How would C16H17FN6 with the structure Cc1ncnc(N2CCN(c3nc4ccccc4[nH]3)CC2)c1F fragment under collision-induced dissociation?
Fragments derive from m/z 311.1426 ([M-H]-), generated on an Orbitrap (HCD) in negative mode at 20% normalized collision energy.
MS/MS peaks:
minor [up to 5%]: 158.072 [C9H8N3-] | intermediate [5 to 30%]: 126.047 [C5H5FN3-] 184.087 | dominant [over 30%]: 311.142 [C16H16FN6-]
